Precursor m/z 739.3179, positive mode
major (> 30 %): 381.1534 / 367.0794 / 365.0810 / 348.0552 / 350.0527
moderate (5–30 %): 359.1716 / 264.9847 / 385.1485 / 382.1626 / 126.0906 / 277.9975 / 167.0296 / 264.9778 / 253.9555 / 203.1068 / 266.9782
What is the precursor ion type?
[2M+Na]+
Mass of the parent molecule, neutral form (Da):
358.1641
State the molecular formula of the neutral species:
C18H22N4O4
Putative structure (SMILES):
CCOc1nc(C)ccc1C(=O)N1CC2COCC2(c2nnc(C)o2)C1
Instrument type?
Bruker timsTOF Pro 2
Energy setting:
20/40/60 eV combined
Collision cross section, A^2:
259.4
